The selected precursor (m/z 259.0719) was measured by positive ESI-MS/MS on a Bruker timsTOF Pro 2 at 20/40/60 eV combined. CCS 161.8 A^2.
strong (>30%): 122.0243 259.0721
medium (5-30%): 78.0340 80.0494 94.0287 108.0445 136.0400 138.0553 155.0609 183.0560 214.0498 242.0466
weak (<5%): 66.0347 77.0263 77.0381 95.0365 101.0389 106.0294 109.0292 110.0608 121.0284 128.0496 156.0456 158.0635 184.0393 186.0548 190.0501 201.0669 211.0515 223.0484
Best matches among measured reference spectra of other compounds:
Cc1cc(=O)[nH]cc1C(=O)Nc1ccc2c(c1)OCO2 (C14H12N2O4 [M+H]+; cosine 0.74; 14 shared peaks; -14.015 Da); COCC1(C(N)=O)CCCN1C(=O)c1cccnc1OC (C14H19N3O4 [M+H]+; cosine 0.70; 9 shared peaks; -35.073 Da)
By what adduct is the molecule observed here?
[M+H]+
Possible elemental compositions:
C13H16ClFS (+0.4 ppm), C13H10N2O4 (+2.2 ppm), C10H17ClF2OS (-4.1 ppm); 30 CHNOPSFCl formulas within 10 ppm
Formula:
C13H10N2O4
Parent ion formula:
C13H11N2O4+
Major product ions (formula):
183.0560 C11H7N2O+; 138.0553 C7H8NO2+; 136.0400 C7H6NO2+; 122.0243 C6H4NO2+; 78.0340 C5H4N+
Inferred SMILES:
O=C(Nc1ccc2c(c1)OCO2)c1ccc(=O)[nH]c1
